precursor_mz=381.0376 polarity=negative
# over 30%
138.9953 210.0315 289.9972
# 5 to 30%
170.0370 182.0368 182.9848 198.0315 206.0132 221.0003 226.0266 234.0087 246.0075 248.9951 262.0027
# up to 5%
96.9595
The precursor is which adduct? [M-H]-. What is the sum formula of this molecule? C17H15ClO8. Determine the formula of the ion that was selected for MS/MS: C17H14ClO8-. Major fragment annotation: 289.9972 C14H7ClO5-, 262.0027 C13H7ClO4-, 246.0075 C13H7ClO3-, 182.9848 C8H4ClO3-, 138.9953 C7H4ClO-. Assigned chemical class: Diphenylethers. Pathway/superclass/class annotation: Polyketides / Diphenyl ethers (DPEs) / Fungal DPEs. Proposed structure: COC(=O)c1cc(O)cc(OC)c1Oc1cc(C)c(Cl)c(O)c1C(=O)O. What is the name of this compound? Isodihydromaldoxin. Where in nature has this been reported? Aspergillus flavipes. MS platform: Orbitrap ID-X. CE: NCE 60%.
